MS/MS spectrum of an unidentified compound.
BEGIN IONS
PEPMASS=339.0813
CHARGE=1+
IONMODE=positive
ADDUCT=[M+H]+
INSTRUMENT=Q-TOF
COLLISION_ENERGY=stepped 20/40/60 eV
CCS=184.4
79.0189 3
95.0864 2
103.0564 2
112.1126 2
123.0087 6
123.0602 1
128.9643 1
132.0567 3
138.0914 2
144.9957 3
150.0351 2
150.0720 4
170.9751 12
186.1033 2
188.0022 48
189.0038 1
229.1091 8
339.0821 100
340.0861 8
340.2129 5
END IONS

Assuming [M+H]+, subtracting the adduct gives 339.0813 - 1.0073 = 338.0740 Da for the neutral.
Taking C15H15FN2O4S from the 105 candidates at 10 ppm (+1.1 ppm error, RDBE 9).
Annotated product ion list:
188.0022 C6H6NO4S+, loss of C9H10FN
170.9751 C6H3O4S+, loss of C9H13FN2
150.0720 C9H9FN+, loss of C6H7NO4S
Candidate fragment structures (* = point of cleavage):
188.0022 *C(=O)c1cc(S(N)(=O)=O)c(C)o1
170.9751 *C(=O)c1cc(S(*)(=O)=O)c(C)o1
150.0720 *Nc1ccc(C2CC2)c(F)c1
Compound: c1(C2CC2)ccc(NC(=O)c2cc(S(N)(=O)=O)c(C)o2)cc1F; Formula: C15H15FN2O4S
